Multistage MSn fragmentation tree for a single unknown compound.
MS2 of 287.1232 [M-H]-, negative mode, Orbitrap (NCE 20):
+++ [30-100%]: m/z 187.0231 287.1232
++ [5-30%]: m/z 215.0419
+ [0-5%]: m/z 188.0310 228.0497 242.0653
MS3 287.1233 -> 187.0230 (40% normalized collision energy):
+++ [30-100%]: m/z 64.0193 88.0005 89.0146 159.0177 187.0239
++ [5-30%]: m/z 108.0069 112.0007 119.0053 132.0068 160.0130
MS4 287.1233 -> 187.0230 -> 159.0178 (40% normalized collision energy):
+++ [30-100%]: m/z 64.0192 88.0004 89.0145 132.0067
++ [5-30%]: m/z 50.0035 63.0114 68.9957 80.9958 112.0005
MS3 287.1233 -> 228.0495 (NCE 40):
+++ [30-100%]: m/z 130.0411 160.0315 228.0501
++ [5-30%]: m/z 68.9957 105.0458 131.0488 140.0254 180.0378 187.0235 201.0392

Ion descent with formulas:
C11H14F3N6- -(C5H12N2)-> C6H2F3N4- -(N2)-> C6H2F3N2-
C11H14F3N6- -(C3H9N)-> C8H5F3N5-
Question: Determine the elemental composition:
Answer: C11H15F3N6
Question: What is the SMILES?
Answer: CCN(C)CCNc1ccc2nnc(C(F)(F)F)n2n1
